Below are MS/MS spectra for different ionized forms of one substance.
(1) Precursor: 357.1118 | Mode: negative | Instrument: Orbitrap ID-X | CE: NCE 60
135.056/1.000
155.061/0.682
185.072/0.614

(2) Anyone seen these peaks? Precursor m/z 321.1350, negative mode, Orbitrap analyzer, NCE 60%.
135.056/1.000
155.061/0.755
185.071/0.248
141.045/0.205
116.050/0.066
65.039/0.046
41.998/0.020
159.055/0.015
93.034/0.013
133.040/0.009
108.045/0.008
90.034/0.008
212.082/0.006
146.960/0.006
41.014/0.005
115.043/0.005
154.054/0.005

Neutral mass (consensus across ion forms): 322.1424 from 357.1118 as [M+Cl]-, 322.1423 from 321.1350 as [M-H]-
Composition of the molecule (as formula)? C18H18N4O2. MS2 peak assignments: from the [M-H]- precursor, 185.071 C11H9N2O-; 155.061 C10H7N2-; 141.045 C9H5N2-; 135.056 C7H7N2O-; 116.050 C8H6N-. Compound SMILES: O=C(NCCn1cnc(C2CC2)cc1=O)c1ccc2cc[nH]c2c1.
